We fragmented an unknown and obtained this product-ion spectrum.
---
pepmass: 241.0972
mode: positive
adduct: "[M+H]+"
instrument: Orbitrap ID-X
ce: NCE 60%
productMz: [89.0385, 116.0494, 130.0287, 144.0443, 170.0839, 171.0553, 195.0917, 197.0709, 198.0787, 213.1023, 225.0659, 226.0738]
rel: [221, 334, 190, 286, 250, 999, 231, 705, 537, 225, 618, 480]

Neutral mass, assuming [M+H]+: 241.0972 - 1.0073 = 240.0899 Da.
With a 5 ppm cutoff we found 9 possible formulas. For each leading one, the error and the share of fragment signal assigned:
C14H12N2O2 +0.2 ppm, 100%
C6H14ClFN6O -1.0 ppm, 91%
C7H12N8S -2.7 ppm, 14%
Peak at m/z 195.0917: consistent with C13H11N2+ from C14H12N2O2, impossible for C6H14ClFN6O.
best_formula=C14H12N2O2 ppm_error=+0.2 rdbe=10
Formulas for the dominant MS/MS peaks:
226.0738 C13H10N2O2+, loss of a methyl radical (CH3)
225.0659 C13H9N2O2+, loss of CH4
198.0787 C12H10N2O+, loss of C2H3O
197.0709 C12H9N2O+, loss of C2H4O
195.0917 C13H11N2+, loss of CH2O2
171.0553 C10H7N2O+, loss of C4H6O
170.0839 C11H10N2+, loss of C3H3O2
Formula C14H12N2O2 - structure CC(C)c1nc2c([nH]1)C(=O)C(=O)c1ccccc1-2.
